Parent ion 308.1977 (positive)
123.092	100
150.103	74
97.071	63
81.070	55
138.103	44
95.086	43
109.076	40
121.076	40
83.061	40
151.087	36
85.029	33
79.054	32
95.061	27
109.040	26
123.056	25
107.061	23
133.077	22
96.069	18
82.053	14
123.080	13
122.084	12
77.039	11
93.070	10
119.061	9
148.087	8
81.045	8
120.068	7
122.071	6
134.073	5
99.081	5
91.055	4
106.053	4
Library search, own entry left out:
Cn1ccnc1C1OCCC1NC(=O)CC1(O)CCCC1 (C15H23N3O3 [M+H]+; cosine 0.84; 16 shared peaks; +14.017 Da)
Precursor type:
[M+H]+
Formula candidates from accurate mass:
C14H30NO4P (-2.7 ppm), C16H25N3O3 (+2.7 ppm), C15H30ClNO3 (-3.2 ppm), C16H25F4N (-6.1 ppm), C13H29N3O3S (-8.3 ppm); 14 CHNOPSFCl formulas within 10 ppm
Which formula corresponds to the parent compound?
C16H25N3O3
Annotated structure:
Cn1ccnc1C1OCCC1NC(=O)CCC1CCCCO1
Instrument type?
Bruker timsTOF Pro 2
Collision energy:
60 eV
CCS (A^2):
173.0
